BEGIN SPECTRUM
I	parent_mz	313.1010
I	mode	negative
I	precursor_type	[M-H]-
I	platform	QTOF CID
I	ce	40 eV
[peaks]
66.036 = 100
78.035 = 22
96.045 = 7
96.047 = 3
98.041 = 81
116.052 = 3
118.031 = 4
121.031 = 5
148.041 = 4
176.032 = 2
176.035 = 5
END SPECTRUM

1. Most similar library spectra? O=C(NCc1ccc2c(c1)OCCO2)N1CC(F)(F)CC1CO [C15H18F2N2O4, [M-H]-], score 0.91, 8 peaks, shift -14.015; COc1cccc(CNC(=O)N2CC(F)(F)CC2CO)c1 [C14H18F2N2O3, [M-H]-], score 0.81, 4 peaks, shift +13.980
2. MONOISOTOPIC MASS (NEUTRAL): 314.1078
3. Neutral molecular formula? C14H16F2N2O4
4. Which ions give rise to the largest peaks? 176.035 C9H6NO3-, 116.052 C5H7FNO-, 98.041 C5H5FN-, 96.045 C5H6NO-
5. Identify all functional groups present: alcohol; urea; benzene ring; pyrrolidine
6. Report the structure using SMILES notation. O=C(NCc1ccc2c(c1)OCO2)N1CC(F)(F)CC1CO
